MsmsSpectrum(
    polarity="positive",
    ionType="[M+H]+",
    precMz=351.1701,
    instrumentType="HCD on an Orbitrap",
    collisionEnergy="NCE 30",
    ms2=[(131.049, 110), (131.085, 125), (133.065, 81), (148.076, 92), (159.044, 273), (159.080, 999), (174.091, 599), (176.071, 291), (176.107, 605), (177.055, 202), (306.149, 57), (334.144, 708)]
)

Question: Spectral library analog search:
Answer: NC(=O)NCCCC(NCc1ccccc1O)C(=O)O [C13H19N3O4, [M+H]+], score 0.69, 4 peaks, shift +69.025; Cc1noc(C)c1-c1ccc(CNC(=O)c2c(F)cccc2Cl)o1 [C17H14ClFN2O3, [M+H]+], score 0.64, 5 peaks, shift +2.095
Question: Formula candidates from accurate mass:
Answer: C21H22N2O3 (-0.6 ppm), C8H25Cl2FN10 (+1.0 ppm), C16H23ClN6O (+1.8 ppm); 27 CHNOPSFCl formulas within 5 ppm
Question: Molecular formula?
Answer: C21H22N2O3
Question: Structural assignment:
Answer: NC(=O)c1ccccc1CCC(=O)N1Cc2ccc(O)cc2C2(CC2)C1
